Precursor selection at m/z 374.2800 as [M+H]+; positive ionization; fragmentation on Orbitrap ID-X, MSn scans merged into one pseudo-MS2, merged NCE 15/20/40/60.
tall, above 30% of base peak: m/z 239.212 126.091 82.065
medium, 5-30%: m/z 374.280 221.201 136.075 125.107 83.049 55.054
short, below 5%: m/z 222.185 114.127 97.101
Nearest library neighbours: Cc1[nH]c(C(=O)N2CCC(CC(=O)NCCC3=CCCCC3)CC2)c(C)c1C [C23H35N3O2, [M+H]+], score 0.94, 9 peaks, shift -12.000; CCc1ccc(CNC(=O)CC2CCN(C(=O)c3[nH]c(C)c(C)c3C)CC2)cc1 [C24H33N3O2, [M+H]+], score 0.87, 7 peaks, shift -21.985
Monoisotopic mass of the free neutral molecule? 373.2729
Which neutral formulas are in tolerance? C12H33F2N9O2 (+0.5 ppm), C22H35N3O2 (-0.5 ppm), C17H36ClN7 (+1.7 ppm), C15H35N9S (-2.4 ppm), C20H40NO3P (-5.0 ppm); 8 CHNOPSFCl formulas within 5 ppm
Proposed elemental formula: C22H35N3O2
Which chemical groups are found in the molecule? amide; piperidine
Candidate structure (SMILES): Cc1[nH]c(C(=O)N2CCC(CC(=O)NC3CCCCCC3)CC2)c(C)c1C
